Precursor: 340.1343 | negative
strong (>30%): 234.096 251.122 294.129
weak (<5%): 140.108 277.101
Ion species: [M+HCOO]-
What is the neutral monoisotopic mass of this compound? 295.1354
Neutral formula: C14H21N3O2S
Annotated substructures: amide, urea, thiophene
Candidate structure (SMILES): NC(=O)NC(CC(=O)NCC1CCCC1)c1cccs1
MS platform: Bruker timsTOF Pro 2
Which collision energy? 20 eV
Collision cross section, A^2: 179.5
